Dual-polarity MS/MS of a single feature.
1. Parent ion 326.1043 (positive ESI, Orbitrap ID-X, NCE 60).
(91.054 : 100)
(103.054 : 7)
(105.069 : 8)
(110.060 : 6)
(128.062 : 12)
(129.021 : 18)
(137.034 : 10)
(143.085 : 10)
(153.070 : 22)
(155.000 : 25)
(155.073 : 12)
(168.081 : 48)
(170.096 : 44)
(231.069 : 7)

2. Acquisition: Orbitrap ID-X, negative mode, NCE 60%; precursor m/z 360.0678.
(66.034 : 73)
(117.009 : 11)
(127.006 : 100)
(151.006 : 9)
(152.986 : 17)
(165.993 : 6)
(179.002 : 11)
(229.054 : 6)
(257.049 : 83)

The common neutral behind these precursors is 325.0970 from 326.1043 as [M+H]+, 325.0984 from 360.0678 as [M+Cl]-.
Formula: C18H16ClN3O
Fragments: from the [M+H]+ precursor, 170.096 C12H12N+; 168.081 C12H10N+; 155.000 C6H4ClN2O+; 153.070 C12H9+; 91.054 C7H7+
Smiles: O=C(Nc1ccc(Cl)nc1)C(Cc1ccccc1)n1cccc1
